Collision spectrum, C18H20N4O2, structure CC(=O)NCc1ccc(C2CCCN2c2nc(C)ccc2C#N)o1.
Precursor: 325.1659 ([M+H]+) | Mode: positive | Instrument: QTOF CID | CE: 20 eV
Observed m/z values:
# m/z;intensity
121.065;5
133.065;91
146.072;11
172.088;2
186.103;100
192.103;3
254.129;3
266.130;25
283.156;8
325.166;11
